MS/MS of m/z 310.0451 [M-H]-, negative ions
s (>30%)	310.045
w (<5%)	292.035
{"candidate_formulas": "C15H12ClF2NO2 (-0.3 ppm), C8H12ClF2N7S (-2.5 ppm), C10H15ClF5NS (-3.3 ppm), C12H19Cl2NO2S (+3.3 ppm), C18H11ClFNO (+3.4 ppm); 32 CHNOPSFCl formulas within 5 ppm", "formula": "C15H12ClF2NO2", "smiles": "Cc1ccc(Cl)cc1NC(=O)c1ccc(OC(F)F)cc1", "name": "N-(5-chloro-2-methylphenyl)-4-(difluoromethoxy)benzamide", "instrument": "Orbitrap ID-X", "collision_energy": "NCE 20%"}
